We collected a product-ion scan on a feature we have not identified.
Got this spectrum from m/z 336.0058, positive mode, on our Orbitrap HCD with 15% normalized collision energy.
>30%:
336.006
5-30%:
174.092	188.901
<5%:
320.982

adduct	[M+H]+
formula	C15H14BrNOS
smiles	CN(C)c1ccc(C=CC(=O)c2ccc(Br)s2)cc1
